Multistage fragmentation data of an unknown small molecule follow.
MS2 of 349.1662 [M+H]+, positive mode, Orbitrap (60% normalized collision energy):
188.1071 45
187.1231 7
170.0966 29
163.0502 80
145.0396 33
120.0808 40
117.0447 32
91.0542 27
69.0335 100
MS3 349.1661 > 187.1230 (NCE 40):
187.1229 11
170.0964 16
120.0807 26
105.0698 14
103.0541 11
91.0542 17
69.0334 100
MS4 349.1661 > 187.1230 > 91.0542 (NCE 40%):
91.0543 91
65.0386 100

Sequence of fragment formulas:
C20H21N4O2+ -(C8H6N2O2)-> C12H15N2+ -(C5H8N2)-> C7H7+
Top-ranked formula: C20H20N4O2. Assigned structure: O=C(NC(CN1CCCC1=O)c1ccccc1)c1cccc2cn[nH]c12.
